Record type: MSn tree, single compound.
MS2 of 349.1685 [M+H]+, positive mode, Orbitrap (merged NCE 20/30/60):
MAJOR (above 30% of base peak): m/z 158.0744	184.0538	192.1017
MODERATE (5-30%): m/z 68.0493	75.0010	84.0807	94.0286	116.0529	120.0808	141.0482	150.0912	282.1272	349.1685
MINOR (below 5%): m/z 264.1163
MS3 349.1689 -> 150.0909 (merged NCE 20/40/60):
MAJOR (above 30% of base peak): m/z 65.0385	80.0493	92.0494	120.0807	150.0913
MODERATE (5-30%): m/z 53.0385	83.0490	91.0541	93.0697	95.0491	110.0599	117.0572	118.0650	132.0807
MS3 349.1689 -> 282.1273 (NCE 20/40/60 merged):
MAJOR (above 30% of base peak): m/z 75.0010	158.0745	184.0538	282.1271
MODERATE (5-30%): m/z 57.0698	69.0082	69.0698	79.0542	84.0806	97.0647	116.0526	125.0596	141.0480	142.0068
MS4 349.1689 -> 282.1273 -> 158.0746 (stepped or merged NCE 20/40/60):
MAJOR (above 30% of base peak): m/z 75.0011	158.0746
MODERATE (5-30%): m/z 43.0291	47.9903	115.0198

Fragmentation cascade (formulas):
C17H25N4O2S+ -(C8H13N3OS)-> C9H12NO+
C17H25N4O2S+ -(C4H5N)-> C13H20N3O2S+ -(C7H8O2)-> C6H12N3S+
- Provide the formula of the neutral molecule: C17H24N4O2S
- Proposed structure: CC(C)Cc1nnc(NC(=O)CC2(n3cccc3)CCOCC2)s1
- Compound: EiM08-38804
